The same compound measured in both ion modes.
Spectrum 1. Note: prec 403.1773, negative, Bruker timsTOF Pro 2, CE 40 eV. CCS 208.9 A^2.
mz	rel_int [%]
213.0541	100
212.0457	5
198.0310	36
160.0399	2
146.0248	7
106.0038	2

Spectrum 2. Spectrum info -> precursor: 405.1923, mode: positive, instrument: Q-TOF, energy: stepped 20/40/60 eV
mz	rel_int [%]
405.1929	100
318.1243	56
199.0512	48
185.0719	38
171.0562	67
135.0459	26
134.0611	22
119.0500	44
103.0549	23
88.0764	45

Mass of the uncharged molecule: 404.1846 from 403.1773 as [M-H]-, 404.1850 from 405.1923 as [M+H]+.
Q: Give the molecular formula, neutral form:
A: C23H24N4O3
Q: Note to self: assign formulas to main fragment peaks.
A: from the [M+H]+ precursor, 318.1243 C19H16N3O2+, 199.0512 C11H7N2O2+, 185.0719 C11H9N2O+, 171.0562 C10H7N2O+, 88.0764 C4H10NO+
Q: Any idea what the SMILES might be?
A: COc1ccc(-c2nc(C#N)c(NCC(c3ccccc3)N3CCOCC3)o2)cc1
